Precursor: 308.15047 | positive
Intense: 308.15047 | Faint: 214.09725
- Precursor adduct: [M+H]+
- Give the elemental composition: C17H17N5O
- Ion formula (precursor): C17H18N5O+
- Structural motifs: amide, benzene ring, imidazole
- Top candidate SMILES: Cc1cnc(C(=O)Nc2cccc(-c3nc(C)c(C)[nH]3)c2)cn1
- MS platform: Orbitrap ID-X
- Which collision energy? NCE 20%
